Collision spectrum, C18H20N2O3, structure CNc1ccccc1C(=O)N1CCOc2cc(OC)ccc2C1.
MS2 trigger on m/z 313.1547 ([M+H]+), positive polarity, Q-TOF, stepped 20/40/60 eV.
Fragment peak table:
mass|abundance (%)
177.1029|100
134.0605|52
133.0765|36
106.0656|25
116.0500|20
175.0869|9
91.0546|8
77.0387|7
189.1026|6
118.0543|6
313.1547|5
79.0542|5
132.0685|4
132.0447|2
120.0812|2
